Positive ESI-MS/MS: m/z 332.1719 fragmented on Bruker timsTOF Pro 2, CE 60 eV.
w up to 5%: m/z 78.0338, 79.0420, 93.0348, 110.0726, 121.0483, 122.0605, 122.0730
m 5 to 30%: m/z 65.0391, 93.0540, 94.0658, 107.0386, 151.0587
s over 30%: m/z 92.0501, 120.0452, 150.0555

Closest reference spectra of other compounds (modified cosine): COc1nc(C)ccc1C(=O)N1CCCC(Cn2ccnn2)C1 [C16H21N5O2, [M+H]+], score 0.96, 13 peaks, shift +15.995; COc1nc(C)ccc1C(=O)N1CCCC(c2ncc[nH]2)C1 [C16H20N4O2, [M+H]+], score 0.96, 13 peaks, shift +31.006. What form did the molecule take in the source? [M+H]+. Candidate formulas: C16H21N5O3 (+0.6 ppm), C11H24F3N5OS (-2.2 ppm), C10H27Cl2N7O (-2.4 ppm), C8H26ClN9OS (-7.0 ppm); 35 CHNOPSFCl formulas within 10 ppm. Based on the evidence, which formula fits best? C16H21N5O3. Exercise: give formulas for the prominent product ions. 150.0555 C8H8NO2+, 122.0605 C7H8NO+, 120.0452 C7H6NO+, 94.0658 C6H8N+, 92.0501 C6H6N+, 79.0420 C5H5N+, 78.0338 C5H4N+, 65.0391 C5H5+. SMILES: COc1nc(C)ccc1C(=O)N(C)CC1OCCC1c1ncn[nH]1. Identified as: 2-methoxy-N,6-dimethyl-N-{[(2S,3S)-3-(1H-1,2,4-triazol-5-yl)oxolan-2-yl]methyl}pyridine-3-carboxamide.
